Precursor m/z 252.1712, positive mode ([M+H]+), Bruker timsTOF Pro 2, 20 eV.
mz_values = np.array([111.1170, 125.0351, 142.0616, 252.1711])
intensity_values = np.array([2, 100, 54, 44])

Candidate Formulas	C13H21N3O2 (+2.2 ppm), C10H22FN3O3 (-2.4 ppm), C11H26NO3P (-4.4 ppm), C12H26ClNO2 (-5.1 ppm), C8H22ClN7 (+5.6 ppm)
Formula	C13H21N3O2
Precursor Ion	C13H22N3O2+
Smiles	Cn1cc(C(=O)NC2CCC(C)(C)CC2)[nH]c1=O
